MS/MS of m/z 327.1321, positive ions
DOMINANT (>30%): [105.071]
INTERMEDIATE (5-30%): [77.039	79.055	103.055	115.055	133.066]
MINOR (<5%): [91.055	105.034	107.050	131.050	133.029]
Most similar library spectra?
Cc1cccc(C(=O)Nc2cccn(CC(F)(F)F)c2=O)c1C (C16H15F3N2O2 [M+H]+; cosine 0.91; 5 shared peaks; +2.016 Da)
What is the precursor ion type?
[M+H]+
Calc. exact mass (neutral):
326.1242
Formula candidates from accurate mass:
C16H17F3N2O2 (+1.9 ppm), C14H28ClO2PS (+3.7 ppm), C14H22N4OS2 (+4.0 ppm), C12H24FN2O3PS (+5.8 ppm), C11H18N8O2S (-7.7 ppm); 54 CHNOPSFCl formulas within 10 ppm
Which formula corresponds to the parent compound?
C16H17F3N2O2
Proposed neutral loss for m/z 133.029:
C8H13F3N2
Are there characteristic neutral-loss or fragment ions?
77.039 = phenyl
Translate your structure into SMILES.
N#CCCN(CCC(F)(F)F)C(=O)C1CCOc2ccccc21
Instrument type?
Bruker timsTOF Pro 2
Collision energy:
60 eV
CCS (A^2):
165.7
